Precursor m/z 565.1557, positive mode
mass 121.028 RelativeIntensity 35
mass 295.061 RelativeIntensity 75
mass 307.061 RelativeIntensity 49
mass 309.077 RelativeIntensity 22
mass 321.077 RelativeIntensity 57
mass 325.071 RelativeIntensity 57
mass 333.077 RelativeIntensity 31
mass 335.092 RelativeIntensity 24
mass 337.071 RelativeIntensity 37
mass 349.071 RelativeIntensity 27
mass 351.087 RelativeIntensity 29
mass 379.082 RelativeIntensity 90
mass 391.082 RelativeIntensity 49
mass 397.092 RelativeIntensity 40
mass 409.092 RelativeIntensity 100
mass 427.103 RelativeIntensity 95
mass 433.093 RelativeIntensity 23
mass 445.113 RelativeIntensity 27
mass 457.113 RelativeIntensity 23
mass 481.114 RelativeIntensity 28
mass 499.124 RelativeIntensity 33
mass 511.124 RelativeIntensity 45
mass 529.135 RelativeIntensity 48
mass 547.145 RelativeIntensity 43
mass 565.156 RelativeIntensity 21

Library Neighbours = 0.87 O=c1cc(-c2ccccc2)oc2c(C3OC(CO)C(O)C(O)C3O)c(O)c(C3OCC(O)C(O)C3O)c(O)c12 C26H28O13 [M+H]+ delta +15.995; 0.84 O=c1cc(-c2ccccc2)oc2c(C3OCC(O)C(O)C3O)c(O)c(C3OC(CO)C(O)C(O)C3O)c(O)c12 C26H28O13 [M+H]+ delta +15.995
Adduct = [M+H]+
Neutral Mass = 564.1479
Formula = C26H28O14
Np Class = Shikimates and Phenylpropanoids > Flavonoids
Name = Corymboside
Smiles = c1(C2OCC(O)C(O)C2O)c(O)c(C2OC(CO)C(O)C(O)C2O)c2oc(-c3ccc(O)cc3)cc(=O)c2c1O
Reported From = Passiflora incarnata, Vicia faba and 38 more
Instrument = Orbitrap ID-X
Collision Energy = NCE 20/30/60 merged
